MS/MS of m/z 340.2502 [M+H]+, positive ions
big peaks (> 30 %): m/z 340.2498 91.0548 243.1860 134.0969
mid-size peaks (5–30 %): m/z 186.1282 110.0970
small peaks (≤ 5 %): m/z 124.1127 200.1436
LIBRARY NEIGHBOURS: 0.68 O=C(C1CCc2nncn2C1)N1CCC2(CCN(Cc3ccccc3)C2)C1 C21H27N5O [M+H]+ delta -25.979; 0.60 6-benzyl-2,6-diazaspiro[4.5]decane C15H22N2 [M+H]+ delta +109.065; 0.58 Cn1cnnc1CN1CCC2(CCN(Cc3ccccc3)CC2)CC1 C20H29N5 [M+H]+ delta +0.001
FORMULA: C20H29N5
FRAGMENTS: 243.1860 C16H23N2+, 186.1282 C13H16N+, 134.0969 C9H12N+, 124.1127 C8H14N+, 110.0970 C7H12N+, 91.0548 C7H7+
SMILES: Cc1nnc(CN2CC3(C)CN(Cc4ccccc4)CC3(C)C2)n1C
INSTRUMENT: Bruker timsTOF Pro 2
COLLISION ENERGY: 20/40/60 eV combined
CCS: 182.3
